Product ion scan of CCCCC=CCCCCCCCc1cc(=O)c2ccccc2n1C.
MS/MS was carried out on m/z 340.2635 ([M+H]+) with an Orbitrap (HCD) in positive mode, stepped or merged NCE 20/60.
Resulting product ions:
质荷比       相对强度      归属
173.0834  0.31      C11H11NO+
186.0912  0.44      C12H12NO+
187.0989  0.04      C12H13NO+
200.1068  0.08      C13H14NO+
340.2630  1.00      C23H34NO+
